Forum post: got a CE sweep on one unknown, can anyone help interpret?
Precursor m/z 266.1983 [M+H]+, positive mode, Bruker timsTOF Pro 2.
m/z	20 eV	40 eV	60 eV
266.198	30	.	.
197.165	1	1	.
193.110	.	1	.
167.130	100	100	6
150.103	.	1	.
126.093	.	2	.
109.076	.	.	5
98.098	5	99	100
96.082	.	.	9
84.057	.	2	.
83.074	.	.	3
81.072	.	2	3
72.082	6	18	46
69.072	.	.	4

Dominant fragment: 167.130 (C8H15N4+) at low energy, 98.098 (C6H12N+) at high energy.
Product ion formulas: 167.130 C8H15N4+, 98.098 C6H12N+, 72.082 C4H10N+
What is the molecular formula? C13H23N5O
Proposed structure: CC(C)C(N)C(=O)N1CCCC(Cn2cncn2)C1
